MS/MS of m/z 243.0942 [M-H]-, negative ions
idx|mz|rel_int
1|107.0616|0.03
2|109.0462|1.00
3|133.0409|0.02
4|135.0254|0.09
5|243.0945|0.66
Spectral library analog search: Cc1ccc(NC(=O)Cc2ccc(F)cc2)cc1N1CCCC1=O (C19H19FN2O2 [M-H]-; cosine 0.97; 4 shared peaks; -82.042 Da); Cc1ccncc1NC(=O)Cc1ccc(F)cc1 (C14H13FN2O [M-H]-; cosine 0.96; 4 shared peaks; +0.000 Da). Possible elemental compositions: C14H13FN2O (+1.2 ppm), C17H12N2 (+5.9 ppm), C7H10F2N8 (+7.5 ppm), C9H16N4O2S (+8.5 ppm); 13 CHNOPSFCl formulas within 10 ppm. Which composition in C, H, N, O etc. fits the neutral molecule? C14H13FN2O. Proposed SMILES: Cc1ncccc1NC(=O)Cc1ccc(F)cc1. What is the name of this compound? 2-(4-fluorophenyl)-N-(2-methylpyridin-3-yl)acetamide. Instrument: Bruker timsTOF Pro 2. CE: 20 eV. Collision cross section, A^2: 156.2.
